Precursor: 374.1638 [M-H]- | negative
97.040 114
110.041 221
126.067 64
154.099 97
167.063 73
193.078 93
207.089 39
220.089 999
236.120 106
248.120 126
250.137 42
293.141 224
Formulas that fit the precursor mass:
C18H22FN5O3 (+1.1 ppm), C12H28Cl2FN7O (-1.5 ppm), C13H28F3N5S2 (-7.3 ppm), C20H25NO6 (+7.7 ppm); 72 CHNOPSFCl formulas within 10 ppm
Q: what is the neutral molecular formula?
C18H22FN5O3
Exercise: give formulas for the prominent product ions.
293.141 C14H18FN4O2-, 248.120 C13H15FN3O-, 236.120 C12H15FN3O-, 220.089 C11H11FN3O-, 193.078 C10H10FN2O-, 154.099 C7H12N3O-, 110.041 C6H5FN-, 97.040 C4H5N2O-
Compute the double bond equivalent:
10
Connectivity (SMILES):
Cc1cc(NC(=O)CN2CCN(CC(=O)Nc3ccc(F)cc3)CC2)on1
MS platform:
Bruker timsTOF Pro 2
Which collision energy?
40 eV
CCS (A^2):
190.5
